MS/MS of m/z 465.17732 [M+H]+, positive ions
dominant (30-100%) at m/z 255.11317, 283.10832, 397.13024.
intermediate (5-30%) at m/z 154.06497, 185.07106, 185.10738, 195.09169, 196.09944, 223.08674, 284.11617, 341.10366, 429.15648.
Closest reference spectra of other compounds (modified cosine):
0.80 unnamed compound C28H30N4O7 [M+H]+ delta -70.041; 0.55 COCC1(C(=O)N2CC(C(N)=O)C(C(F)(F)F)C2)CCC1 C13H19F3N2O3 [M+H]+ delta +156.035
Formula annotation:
C24H24N4O6
So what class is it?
Organic acids and derivatives > Carboxylic acids and derivatives > Amino acids, peptides, and analogues
Tentative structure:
COC(=O)C(CC1(O)c2ccccc2N2C(=O)C(C)(C)N(O)C21)n1cnc2ccccc2c1=O
Which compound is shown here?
Tryptoquivaline R
Instrument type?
Orbitrap ID-X
Energy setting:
stepped or merged NCE 15/20/60
